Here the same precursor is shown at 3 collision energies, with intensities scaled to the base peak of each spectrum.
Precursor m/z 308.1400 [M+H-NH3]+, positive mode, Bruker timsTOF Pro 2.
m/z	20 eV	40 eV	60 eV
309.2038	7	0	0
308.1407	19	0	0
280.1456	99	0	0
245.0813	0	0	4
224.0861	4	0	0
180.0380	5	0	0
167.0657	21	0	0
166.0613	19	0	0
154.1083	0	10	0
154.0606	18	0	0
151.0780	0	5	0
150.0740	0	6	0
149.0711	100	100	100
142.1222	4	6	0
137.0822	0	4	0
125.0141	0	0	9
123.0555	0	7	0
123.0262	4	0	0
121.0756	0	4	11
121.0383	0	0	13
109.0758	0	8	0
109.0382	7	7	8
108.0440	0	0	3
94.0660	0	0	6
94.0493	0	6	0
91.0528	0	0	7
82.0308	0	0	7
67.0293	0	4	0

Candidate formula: C18H20N4O2. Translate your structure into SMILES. NC(=O)C1c2ccccc2CCN1C(=O)c1cnn2c1CCCC2.
